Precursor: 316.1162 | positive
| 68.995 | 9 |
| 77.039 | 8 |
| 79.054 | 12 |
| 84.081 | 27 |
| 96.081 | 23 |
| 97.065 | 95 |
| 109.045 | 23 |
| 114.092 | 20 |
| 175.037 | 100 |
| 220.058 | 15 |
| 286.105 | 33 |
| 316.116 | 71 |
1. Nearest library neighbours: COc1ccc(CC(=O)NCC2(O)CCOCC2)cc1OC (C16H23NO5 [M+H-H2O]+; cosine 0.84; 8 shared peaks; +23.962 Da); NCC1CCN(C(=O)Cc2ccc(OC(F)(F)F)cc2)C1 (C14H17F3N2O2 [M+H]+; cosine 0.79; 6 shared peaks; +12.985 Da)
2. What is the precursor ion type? [M+H-H2O]+
3. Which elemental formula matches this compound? C15H18F3NO4
4. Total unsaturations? 6
5. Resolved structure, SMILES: O=C(Cc1ccc(OC(F)(F)F)cc1)NCC1(O)CCOCC1
6. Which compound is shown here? N-[(4-hydroxyoxan-4-yl)methyl]-2-[4-(trifluoromethoxy)phenyl]acetamide
7. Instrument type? Bruker timsTOF Pro 2
8. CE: 20/40/60 eV combined
9. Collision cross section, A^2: 172.9
